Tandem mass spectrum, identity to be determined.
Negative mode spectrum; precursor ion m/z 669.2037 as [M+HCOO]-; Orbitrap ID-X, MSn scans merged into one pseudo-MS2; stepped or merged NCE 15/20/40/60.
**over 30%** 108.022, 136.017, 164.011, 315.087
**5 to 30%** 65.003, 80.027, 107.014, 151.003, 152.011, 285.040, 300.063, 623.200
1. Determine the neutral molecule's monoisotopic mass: 624.2054
2. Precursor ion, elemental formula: C30H37O17-
3. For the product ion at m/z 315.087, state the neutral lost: C13H22O11
4. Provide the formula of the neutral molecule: C29H36O15
5. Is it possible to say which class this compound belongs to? Phenylpropanoids and polyketides > Flavonoids
6. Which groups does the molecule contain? ketone, phenol, alcohol, methoxy, glycoside, benzene ring
7. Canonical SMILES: COc1ccc(C2CC(=O)c3c(O)cc(OC4OC(COC5OC(C)C(O)C(O)C5O)C(O)C(O)C4O)cc3O2)cc1OC
8. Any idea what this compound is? Methyl hesperidin
